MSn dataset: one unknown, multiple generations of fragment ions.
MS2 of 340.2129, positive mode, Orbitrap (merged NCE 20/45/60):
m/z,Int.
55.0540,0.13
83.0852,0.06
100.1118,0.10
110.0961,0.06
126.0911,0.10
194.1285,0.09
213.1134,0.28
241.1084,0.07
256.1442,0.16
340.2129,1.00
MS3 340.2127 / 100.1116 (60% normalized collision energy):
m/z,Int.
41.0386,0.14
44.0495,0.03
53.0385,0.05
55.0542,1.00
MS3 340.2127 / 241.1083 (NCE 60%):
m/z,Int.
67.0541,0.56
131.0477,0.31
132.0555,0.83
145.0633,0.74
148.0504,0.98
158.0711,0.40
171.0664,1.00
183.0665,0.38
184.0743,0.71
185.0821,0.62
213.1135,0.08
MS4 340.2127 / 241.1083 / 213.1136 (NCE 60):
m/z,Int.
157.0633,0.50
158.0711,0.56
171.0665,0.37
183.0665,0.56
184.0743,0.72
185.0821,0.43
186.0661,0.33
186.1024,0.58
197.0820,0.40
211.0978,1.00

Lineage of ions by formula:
C19H26N5O+, minus C13H12N4O gives C6H14N+
C19H26N5O+, minus C6H13N gives C13H13N4O+, minus CO gives C12H13N4+
adduct: [M+H]+
formula: C19H25N5O
smiles: CC1CCCN(C(=O)C2CCCN(c3cnc4nccnc4c3)C2)C1
name: 3-(3-METHYLPIPERIDINE-1-CARBONYL)-1-{PYRIDO[2,3-B]PYRAZIN-7-YL}PIPERIDINE
